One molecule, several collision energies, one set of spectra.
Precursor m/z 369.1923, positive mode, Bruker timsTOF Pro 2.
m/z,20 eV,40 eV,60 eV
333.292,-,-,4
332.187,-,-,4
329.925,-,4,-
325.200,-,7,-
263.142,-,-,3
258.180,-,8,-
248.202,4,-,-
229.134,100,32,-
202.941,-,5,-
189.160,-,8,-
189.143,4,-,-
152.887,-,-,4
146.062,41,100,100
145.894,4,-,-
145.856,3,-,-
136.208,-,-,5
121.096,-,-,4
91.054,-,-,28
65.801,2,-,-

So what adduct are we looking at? [M+H]+. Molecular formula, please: C20H24N4O3. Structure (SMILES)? COc1ccc(CN2CCCCC2c2nnc(C3CCCO3)o2)cc1C#N. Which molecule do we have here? 2-methoxy-5-[(2-{5-[(2R)-oxolan-2-yl]-1,3,4-oxadiazol-2-yl}piperidin-1-yl)methyl]benzonitrile.
